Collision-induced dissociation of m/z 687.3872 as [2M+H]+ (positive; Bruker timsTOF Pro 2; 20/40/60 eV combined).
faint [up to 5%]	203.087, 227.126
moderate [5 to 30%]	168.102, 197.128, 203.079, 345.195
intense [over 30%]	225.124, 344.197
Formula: C19H25N3O3
Precursor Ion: C38H51N6O6+
Smiles: O=C(NCC(=O)N1CCc2ccccc21)N1CCC2(CCOCC2)C1
Name: N-[2-(2,3-dihydro-1H-indol-1-yl)-2-oxoethyl]-8-oxa-2-azaspiro[4.5]decane-2-carboxamide
